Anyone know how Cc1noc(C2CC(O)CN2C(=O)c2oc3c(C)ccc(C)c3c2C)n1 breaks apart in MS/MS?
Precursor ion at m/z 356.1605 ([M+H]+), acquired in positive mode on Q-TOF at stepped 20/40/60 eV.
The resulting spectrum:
Dominant: 187.076 [C12H11O2+]
Intermediate: 91.055; 116.062 [C9H8+]; 131.086 [C10H11+]; 272.129 [C16H18NO3+]; 356.161 [C19H22N3O4+]
Minor: 115.055 [C9H7+]; 129.070 [C10H9+]; 196.073 [C8H10N3O3+]
CCS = 183.9
